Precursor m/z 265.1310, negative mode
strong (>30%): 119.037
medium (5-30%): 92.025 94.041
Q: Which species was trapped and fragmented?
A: [M-H]-
Q: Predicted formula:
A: C12H18N4O3
Q: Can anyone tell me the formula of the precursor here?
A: C12H17N4O3-
Q: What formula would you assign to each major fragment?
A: 119.037 C5H3N4-, 94.041 C4H4N3-, 92.025 C4H2N3-
Q: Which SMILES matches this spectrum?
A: CCC(CC)(CC(=O)O)NC(=O)c1nccnc1N
Q: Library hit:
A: 3-[(3-aminopyrazin-2-yl)formamido]-3-ethylpentanoic acid
Q: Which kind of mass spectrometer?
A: Bruker timsTOF Pro 2
Q: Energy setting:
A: 60 eV
Q: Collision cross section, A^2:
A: 163.9
